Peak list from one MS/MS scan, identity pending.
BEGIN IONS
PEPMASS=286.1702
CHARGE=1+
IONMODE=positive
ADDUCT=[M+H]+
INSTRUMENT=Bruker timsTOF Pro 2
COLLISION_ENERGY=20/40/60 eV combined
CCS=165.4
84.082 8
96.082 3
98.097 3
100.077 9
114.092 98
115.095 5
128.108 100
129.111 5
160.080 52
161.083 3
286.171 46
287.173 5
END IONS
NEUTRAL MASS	285.1623
PRECURSOR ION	C12H24N5OS+
DIAGNOSTIC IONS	100.077 = methylene-morpholinium
FORMULA	C12H23N5OS
RDBE	4
GROUPS	tertiary amine; thioether; morpholine
NAME	2-methyl-4-(2-{[1-(2-methylpropyl)-1H-1,2,3,4-tetrazol-5-yl]sulfanyl}ethyl)morpholine
SMILES	CC(C)Cn1nnnc1SCCN1CCOC(C)C1
